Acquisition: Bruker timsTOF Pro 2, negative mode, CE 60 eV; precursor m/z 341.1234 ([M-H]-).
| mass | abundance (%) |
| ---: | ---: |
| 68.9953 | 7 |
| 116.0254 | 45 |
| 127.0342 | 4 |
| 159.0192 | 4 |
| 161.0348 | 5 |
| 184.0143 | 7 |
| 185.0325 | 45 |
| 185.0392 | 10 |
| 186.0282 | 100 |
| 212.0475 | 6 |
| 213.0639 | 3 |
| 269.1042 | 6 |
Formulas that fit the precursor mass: C15H17F3N4O2 (+0.9 ppm), C18H19FN4S (-2.2 ppm), C13H28ClN2O2PS (+2.7 ppm), C19H25Cl2F (-3.1 ppm), C13H19FN6O2S (+9.5 ppm); 68 CHNOPSFCl formulas within 10 ppm. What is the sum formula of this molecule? C15H17F3N4O2. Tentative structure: COCC(=O)N1CCC(Nc2nc(C(F)(F)F)ccc2C#N)CC1. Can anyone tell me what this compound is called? 2-{[1-(2-methoxyacetyl)piperidin-4-yl]amino}-6-(trifluoromethyl)pyridine-3-carbonitrile.
